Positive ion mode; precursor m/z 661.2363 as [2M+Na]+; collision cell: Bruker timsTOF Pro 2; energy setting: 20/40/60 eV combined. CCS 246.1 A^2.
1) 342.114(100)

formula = C17H21NO3S
